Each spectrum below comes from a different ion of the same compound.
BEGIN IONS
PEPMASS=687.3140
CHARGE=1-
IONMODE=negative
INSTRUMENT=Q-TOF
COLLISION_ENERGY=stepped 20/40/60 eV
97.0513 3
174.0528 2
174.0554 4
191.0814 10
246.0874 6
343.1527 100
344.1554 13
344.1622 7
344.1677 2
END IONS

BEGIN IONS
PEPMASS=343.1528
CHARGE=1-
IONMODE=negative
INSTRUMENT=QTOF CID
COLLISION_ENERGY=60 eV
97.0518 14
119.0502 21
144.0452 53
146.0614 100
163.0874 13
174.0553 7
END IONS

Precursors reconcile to 344.1606 from 687.3140 as [2M-H]-; 344.1601 from 343.1528 as [M-H]-.
1. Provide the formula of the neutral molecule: C16H20N6O3
2. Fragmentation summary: from the [2M-H]- precursor, 343.1527 C16H19N6O3-, 246.0874 C12H12N3O3-, 191.0814 C10H11N2O2-, 174.0554 C10H8NO2-, 97.0513 C3H5N4-
3. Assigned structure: CCn1cnnc1CNC(=O)NC(C)c1ccc2c(c1)NC(=O)CO2
